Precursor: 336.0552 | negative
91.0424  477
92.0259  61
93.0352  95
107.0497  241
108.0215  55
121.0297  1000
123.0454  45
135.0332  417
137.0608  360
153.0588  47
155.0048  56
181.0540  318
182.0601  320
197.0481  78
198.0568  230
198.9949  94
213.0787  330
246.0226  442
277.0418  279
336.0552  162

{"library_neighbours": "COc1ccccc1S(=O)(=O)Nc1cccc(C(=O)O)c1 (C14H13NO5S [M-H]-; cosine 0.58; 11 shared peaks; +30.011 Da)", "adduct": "[M-H]-", "neutral_mass": "337.0620", "candidate_formulas": "C15H15NO6S (+1.4 ppm), C9H21Cl2N3O4S (-1.5 ppm), C13H18ClFNO4P (-6.3 ppm), C15H13ClF5N (-9.5 ppm); 94 CHNOPSFCl formulas within 10 ppm", "formula": "C15H15NO6S", "groups": "carboxylic acid; methoxy; aniline nitrogen; sulfonamide; benzene ring", "name": "3-(2,6-dimethoxybenzenesulfonamido)benzoic acid", "smiles": "COc1cccc(OC)c1S(=O)(=O)Nc1cccc(C(=O)O)c1", "instrument": "Bruker timsTOF Pro 2", "collision_energy": "40 eV", "ccs": "180.7"}
